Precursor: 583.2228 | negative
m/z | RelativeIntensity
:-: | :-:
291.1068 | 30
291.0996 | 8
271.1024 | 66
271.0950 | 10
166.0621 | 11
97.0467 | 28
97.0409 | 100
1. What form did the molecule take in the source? [2M-H]-
2. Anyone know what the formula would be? C11H15F3N4O2
3. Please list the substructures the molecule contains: amide; tertiary amine; pyrrolidine; imidazole; trifluoromethyl
4. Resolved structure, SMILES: Cn1cc(C(=O)NC2CCN(CC(F)(F)F)C2)[nH]c1=O
5. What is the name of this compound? 1-methyl-2-oxo-N-[1-(2,2,2-trifluoroethyl)pyrrolidin-3-yl]-2,3-dihydro-1H-imidazole-4-carboxamide
6. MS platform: Bruker timsTOF Pro 2
7. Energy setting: 60 eV
8. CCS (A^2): 232.1
